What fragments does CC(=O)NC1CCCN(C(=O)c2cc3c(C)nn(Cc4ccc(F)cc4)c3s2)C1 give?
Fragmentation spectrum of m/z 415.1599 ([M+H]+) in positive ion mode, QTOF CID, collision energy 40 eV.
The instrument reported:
83.029/0.03
84.081/0.04 (C5H10N+)
109.045/1.00 (C7H6F+)
127.087/0.09 (C6H11N2O+)
165.012/0.05
169.098/0.13 (C8H13N2O2+)
273.049/0.35 (C14H10FN2OS+)
275.049/0.03
Ion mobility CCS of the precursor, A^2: 202.2
